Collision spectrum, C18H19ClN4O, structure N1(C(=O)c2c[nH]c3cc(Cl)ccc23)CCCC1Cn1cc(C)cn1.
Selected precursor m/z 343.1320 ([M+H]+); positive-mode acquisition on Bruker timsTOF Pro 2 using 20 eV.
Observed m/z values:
peak(84.081, 8) = C5H10N+
peak(166.135, 100) = C9H16N3+
peak(178.006, 7) = C9H5ClNO+
peak(261.080, 33) = C14H14ClN2O+
peak(343.132, 10) = C18H20ClN4O+
Ion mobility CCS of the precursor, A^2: 184.7
